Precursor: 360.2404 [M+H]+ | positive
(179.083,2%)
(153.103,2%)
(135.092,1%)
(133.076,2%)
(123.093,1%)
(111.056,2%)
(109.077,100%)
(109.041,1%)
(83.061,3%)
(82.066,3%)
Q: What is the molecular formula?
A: C19H29N5O2
Q: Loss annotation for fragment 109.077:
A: C13H21N3O2
Q: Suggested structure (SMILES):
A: Cc1nn(C(C)(C)C)cc1C(C)NC(=O)C1CCOC1c1nccn1C
Q: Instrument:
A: Bruker timsTOF Pro 2
Q: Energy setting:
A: 60 eV
Q: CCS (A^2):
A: 196.0
